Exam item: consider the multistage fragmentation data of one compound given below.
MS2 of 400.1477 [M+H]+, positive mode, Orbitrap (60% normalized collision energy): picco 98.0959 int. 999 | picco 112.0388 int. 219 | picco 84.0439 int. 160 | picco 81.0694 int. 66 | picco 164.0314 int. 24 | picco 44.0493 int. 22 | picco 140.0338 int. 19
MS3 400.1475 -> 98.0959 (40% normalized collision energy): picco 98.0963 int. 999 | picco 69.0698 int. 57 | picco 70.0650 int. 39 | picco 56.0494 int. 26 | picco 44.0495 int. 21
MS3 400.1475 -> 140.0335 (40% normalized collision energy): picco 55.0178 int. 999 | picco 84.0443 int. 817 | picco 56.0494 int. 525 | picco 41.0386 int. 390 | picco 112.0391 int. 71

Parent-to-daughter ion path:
C18H21F3N3O4+ -(C12H9F3N2O4)-> C6H12N+
C18H21F3N3O4+ -(C12H15F3N2O)-> C6H6NO3+
{"formula": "C18H20F3N3O4", "smiles": "O=C(CN1C(=O)CCC1=O)N1CCC(COc2cccc(C(F)(F)F)n2)CC1"}
